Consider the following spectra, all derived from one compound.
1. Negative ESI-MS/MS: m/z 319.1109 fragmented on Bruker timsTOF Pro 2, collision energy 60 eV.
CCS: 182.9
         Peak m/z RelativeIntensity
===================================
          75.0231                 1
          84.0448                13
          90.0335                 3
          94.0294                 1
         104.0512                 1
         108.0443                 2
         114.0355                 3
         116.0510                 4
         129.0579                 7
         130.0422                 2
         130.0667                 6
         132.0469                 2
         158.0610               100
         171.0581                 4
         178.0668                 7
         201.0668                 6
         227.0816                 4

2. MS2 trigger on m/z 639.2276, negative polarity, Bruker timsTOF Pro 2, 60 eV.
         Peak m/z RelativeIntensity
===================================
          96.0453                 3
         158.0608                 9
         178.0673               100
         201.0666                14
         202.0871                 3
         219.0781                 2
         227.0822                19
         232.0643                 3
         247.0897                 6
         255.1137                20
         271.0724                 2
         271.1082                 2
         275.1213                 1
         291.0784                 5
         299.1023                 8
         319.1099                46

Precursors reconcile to 320.1182 from 319.1109 as [M-H]-, 320.1174 from 639.2276 as [2M-H]-.
Assigned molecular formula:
C16H17FN2O4
Give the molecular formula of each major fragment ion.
from the [2M-H]- precursor, 319.1099 C16H16FN2O4-, 255.1137 C15H15N2O2-, 227.0822 C13H11N2O2-, 201.0666 C11H9N2O2-, 178.0673 C10H9FNO-
Annotated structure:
C1(NC(=O)c2cc(N3CCCC3=O)ccc2F)(C(=O)O)CCC1
Record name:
1-[2-fluoro-5-(2-oxopyrrolidin-1-yl)benzamido]cyclobutane-1-carboxylic acid
